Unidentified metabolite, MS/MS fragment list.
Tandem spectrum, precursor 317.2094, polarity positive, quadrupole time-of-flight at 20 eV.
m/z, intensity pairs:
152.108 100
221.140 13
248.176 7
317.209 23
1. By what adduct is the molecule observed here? [M+H]+
2. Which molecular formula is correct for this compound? C16H24N6O
3. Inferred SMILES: Cc1cc(C)n(CC2CCCCN2C(=O)CCn2ccnn2)n1
